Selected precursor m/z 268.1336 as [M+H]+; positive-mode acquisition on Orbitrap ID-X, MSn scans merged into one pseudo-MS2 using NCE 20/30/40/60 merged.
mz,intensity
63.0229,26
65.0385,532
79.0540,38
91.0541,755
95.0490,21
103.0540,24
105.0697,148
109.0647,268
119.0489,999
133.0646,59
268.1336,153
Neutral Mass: 267.1259
Candidate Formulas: C9H19ClFN5O (+0.4 ppm), C8H19FN5O2P (+1.1 ppm), C10H17N7S (-1.1 ppm), C17H17NO2 (+1.5 ppm), C12H20F3NS (-2.0 ppm); 10 CHNOPSFCl formulas within 5 ppm
Formula: C17H17NO2
Fragments: 119.0489 C8H7O+; 109.0647 C7H9O+; 105.0697 C8H9+; 91.0541 C7H7+; 65.0385 C5H5+
Diagnostic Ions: 91.0541 = benzyl/tropylium
Rdbe: 10
Groups: amide, benzene ring
Smiles: Cc1cccc(C(=O)NC2COc3ccccc3C2)c1
